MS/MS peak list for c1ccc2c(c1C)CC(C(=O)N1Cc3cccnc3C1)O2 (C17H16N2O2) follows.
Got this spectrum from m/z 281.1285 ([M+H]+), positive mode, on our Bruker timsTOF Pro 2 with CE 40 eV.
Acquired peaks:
77.039 5 C6H5+
79.054 6 C6H7+
91.054 2 C7H7+
92.049 12 C6H6N+
93.057 8 C6H7N+
94.065 7 C6H8N+
103.054 4 C8H7+
104.050 8 C7H6N+
105.070 79 C8H9+
115.054 4 C9H7+
117.071 2 C9H9+
119.061 100 C7H7N2+
121.075 25 C7H9N2+
133.065 26 C9H9O+
147.056 15 C8H7N2O+
149.071 4 C8H9N2O+
161.062 3 C10H9O2+
CCS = 172.8
